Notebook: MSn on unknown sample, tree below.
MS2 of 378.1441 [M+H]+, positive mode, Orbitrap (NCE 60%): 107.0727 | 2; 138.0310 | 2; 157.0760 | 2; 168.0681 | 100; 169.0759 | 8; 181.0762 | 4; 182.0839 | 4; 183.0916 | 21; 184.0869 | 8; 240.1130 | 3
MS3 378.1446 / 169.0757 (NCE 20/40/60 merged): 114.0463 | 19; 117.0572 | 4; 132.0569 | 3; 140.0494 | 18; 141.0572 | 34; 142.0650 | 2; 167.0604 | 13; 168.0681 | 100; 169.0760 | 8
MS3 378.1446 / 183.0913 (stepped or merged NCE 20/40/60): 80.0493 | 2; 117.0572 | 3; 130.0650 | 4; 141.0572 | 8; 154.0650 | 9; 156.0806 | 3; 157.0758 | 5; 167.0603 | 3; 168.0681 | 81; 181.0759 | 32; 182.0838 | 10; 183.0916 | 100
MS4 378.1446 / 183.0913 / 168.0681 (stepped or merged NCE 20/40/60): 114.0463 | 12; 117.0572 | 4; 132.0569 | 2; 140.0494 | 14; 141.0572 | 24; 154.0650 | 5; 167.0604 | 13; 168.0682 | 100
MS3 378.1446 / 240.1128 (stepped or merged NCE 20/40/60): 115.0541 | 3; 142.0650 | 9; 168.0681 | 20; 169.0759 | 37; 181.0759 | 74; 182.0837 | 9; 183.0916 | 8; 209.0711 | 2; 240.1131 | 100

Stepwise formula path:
C21H20N3O4+, minus C10H11NO4 gives C11H9N2+
C21H20N3O4+, minus C7H6O3 gives C14H14N3O+
Formula	C21H19N3O4
Smiles	CC(Oc1ccc2c(c1)OCO2)C(=O)NCc1cccnc1-c1ccncc1
